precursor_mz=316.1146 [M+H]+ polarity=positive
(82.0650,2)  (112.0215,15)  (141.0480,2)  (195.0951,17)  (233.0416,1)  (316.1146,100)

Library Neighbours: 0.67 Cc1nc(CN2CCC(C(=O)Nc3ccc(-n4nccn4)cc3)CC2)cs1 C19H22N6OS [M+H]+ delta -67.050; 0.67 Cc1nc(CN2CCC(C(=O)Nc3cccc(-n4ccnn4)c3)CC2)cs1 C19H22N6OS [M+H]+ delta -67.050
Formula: C13H21N3O2S2
Fragments: 195.0951 C10H15N2S+, 112.0215 C5H6NS+
Rdbe: 5
Smiles: s1cc(CN2CCC(NS(=O)(=O)C3CC3)CC2)nc1C
Instrument: Orbitrap ID-X
Collision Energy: NCE 20%
